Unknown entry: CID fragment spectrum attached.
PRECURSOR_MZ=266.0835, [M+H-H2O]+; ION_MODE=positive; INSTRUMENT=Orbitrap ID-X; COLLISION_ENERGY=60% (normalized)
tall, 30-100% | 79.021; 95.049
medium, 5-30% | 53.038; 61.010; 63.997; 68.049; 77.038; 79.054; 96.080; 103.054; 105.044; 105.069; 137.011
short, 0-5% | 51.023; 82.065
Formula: C13H17NO4S
Smiles: O=C(O)CC1CCCN(S(=O)(=O)c2ccccc2)C1
Name: [1-(Phenylsulfonyl)piperidin-3-yl]acetic acid
